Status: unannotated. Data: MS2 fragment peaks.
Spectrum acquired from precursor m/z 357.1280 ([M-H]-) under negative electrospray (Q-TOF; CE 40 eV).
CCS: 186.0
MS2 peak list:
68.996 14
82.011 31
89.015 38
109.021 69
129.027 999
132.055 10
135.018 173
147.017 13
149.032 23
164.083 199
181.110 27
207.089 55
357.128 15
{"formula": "C14H17F3N6O2", "smiles": "COCc1nc2n(n1)CC(NC(=O)Cn1ccc(C(F)(F)F)n1)CC2"}
